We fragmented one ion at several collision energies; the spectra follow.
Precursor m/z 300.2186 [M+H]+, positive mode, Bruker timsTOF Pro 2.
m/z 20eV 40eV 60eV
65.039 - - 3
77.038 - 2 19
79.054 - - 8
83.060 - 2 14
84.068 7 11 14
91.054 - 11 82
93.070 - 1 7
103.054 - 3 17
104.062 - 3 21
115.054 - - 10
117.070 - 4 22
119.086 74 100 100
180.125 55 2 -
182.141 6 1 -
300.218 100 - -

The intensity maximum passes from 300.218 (C17H26N5+) at low energy to 119.086 (C9H11+) at high energy.
fragments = 180.125 C8H14N5+, 119.086 C9H11+, 117.070 C9H9+, 115.054 C9H7+, 104.062 C8H8+, 103.054 C8H7+, 91.054 C7H7+, 84.068 C4H8N2+
formula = C17H25N5
smiles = Cc1nc(CN2CCN(Cc3c(C)cccc3C)CC2)n[nH]1
